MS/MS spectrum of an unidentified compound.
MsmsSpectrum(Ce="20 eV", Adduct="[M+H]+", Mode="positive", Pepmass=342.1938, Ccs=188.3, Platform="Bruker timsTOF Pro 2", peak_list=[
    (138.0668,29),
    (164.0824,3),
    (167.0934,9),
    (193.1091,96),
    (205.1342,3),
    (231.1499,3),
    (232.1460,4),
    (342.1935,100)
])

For [M+H]+ the neutral molecule weighs 342.1938 - 1.0073 = 341.1865.
Accurate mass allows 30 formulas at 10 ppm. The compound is C18H23N5O2 (+4.0 ppm, 10 rings plus double bonds).
Breaking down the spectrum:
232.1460 C13H18N3O+, loss of C5H6N2O
205.1342 C12H17N2O+, loss of C6H7N3O
193.1091 C9H13N4O+, loss of C9H11NO
167.0934 C7H11N4O+, loss of C11H13NO
138.0668 C6H8N3O+, loss of C12H16N2O
Proposed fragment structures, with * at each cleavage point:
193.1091 *CN1CCN(c2ncc[nH]c2=O)CC1
Pretty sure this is Cc1cccc(C)c1NC(=O)CN1CCN(c2ncc[nH]c2=O)CC1 - formula checks out as C18H23N5O2.
